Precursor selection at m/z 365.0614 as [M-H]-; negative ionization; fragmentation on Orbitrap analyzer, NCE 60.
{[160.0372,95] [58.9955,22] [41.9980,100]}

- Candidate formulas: C10H23ClN2O6S2 (+0.2 ppm), C14H17F3N2O2S2 (+0.9 ppm), C10H15ClN6O7 (-1.1 ppm), C14H20FO6PS (-4.2 ppm); 81 CHNOPSFCl formulas within 5 ppm
- Top-ranked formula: C14H17F3N2O2S2
- Structure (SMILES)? O=C(NCC1(O)CSCCSC1)Nc1ccc(C(F)(F)F)cc1
